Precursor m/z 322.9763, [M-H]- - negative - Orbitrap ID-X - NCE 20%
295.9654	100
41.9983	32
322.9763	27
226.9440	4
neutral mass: 323.9834
formula: C9H8BrF3N4O
fragments: 295.9654 C8H6BrF3N3O-, 226.9440 C5H3BrF3N2-, 41.9983 CNO-
smiles: Cc1c(Br)c(C(F)(F)F)nn1CC(=O)NCC#N
